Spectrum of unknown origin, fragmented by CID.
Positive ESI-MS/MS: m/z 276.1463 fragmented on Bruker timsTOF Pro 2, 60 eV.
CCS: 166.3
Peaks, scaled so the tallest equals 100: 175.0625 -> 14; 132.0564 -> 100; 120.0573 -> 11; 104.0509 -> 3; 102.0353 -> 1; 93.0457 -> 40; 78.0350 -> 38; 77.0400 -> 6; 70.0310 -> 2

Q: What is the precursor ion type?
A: [M+H]+
Q: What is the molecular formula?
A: C13H17N5O2
Q: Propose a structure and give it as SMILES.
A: CC1COCCN1C(=O)NCc1nnc2ccccn12
